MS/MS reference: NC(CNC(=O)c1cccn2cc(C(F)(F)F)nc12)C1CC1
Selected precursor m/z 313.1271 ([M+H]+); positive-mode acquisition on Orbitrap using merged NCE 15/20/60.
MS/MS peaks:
Mz 67.0540 Int 0.182 [C5H7+]
Mz 185.0321 Int 0.393 [C8H4F3N2+]
Mz 230.0535 Int 0.067 [C9H7F3N3O+]
Mz 231.0376 Int 0.582
Mz 278.0901 Int 0.123 [C14H11F3N3+]
Mz 295.1167 Int 0.107 [C14H14F3N4+]
Mz 296.1006 Int 1.000 [C14H13F3N3O+]
Mz 313.1274 Int 0.122 [C14H16F3N4O+]
